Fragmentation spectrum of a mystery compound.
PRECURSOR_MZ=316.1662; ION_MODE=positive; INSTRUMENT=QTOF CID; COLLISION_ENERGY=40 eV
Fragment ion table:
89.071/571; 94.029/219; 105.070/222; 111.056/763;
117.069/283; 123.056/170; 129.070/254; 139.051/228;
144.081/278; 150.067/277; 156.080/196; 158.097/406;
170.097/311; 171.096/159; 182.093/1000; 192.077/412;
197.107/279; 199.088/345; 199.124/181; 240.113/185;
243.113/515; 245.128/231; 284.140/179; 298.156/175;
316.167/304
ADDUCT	[M+H]+
PRECURSOR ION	C17H22N3O3+
FRAGMENTS	192.077 C9H10N3O2+; 182.093 C8H12N3O2+; 158.097 C11H12N+; 150.067 C7H8N3O+; 144.081 C10H10N+; 129.070 C10H9+; 117.069 C9H9+; 111.056 C5H7N2O+
FORMULA	C17H21N3O3
SMILES	COCc1nc(O)cc(N2CCOC(c3ccccc3C)C2)n1
